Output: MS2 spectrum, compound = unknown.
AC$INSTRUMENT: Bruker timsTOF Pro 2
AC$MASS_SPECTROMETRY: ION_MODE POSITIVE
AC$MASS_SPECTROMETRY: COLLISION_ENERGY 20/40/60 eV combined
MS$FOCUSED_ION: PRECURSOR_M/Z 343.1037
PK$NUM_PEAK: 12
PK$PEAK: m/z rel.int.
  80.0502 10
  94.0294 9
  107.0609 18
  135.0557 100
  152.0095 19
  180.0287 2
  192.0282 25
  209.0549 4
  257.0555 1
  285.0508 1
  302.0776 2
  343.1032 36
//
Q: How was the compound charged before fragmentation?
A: [M+H]+
Q: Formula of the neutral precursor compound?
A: C17H15FN4OS
Q: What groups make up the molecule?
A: amide; benzene ring; thiazole; pyrimidine; aryl fluoride
Q: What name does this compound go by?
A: N-{[4-(2-fluorophenyl)-1,3-thiazol-2-yl]methyl}-2,4-dimethylpyrimidine-5-carboxamide
Q: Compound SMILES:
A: Cc1ncc(C(=O)NCc2nc(-c3ccccc3F)cs2)c(C)n1
